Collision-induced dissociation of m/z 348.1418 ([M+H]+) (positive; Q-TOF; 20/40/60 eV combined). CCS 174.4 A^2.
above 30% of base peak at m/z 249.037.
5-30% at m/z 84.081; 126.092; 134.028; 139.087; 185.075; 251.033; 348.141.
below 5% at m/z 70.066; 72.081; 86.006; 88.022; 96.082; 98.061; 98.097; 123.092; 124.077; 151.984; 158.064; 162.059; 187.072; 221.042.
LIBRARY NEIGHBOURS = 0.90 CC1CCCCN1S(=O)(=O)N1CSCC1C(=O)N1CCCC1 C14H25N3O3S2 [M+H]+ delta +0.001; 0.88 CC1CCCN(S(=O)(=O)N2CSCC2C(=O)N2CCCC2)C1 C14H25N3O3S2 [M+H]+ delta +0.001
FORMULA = C14H25N3O3S2
DIAGNOSTIC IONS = 70.066 = pyrrolinium (proline/pyrrolidine immonium)
GROUPS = amide, sulfonamide, thioether, pyrrolidine
SMILES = O=C(C1CSCN1S(=O)(=O)N1CCCCCC1)N1CCCC1
